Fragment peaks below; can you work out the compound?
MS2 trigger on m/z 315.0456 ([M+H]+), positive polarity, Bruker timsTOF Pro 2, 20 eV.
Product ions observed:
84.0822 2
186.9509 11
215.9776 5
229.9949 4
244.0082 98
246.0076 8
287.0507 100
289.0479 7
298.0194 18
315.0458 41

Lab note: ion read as [M+H]+, so M = 315.0456 - 1.0073 = 314.0383 Da.
Elemental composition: C11H15BrN4O2, +1.5 ppm, RDBE 6.
Subformula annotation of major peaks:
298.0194 C11H13BrN3O2+, loss of ammonia (H3N)
287.0507 C10H16BrN4O+, loss of carbon monoxide (CO)
244.0082 C8H11BrN3O+, loss of C3H5NO
215.9776 C6H7BrN3O+, loss of C5H9NO
186.9509 C5H4BrN2O+, loss of C6H12N2O
Proposed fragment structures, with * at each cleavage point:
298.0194 *CCCN(C(=O)c1[nH]nc(C)c1Br)C(C)C(*)=O
287.0507 *NCCCN(C(=O)c1[nH]nc(C)c1Br)C(*)C
215.9776 *CN(*)C(=O)c1[nH]nc(C)c1Br
186.9509 *C(=O)c1[nH]nc(C)c1Br
This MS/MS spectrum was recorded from C1CNC(=O)C(C)N(C(=O)c2[nH]nc(C)c2Br)C1, which has the formula C11H15BrN4O2.
